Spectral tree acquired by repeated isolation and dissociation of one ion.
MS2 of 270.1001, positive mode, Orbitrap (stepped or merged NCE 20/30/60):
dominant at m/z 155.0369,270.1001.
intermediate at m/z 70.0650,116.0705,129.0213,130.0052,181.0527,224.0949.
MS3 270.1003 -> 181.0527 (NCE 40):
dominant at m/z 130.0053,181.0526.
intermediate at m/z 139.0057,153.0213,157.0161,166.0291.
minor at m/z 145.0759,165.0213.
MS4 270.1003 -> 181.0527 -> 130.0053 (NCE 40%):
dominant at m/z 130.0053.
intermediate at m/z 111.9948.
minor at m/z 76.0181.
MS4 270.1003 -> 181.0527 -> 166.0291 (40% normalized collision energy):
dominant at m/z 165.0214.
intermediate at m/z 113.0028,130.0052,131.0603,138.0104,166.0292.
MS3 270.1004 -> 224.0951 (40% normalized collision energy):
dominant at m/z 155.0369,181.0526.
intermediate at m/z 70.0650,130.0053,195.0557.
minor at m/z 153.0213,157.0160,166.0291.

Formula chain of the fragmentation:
C12H17ClN3O2+ -(C3H7NO2)-> C9H10ClN2+ -(CH3)-> C8H7ClN2+
C12H17ClN3O2+ -(CH2O2)-> C11H15ClN3+
1. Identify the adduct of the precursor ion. [M+H]+
2. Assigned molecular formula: C12H16ClN3O2
3. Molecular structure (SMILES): CC(C(=O)O)N1CCN(c2ccc(Cl)cn2)CC1
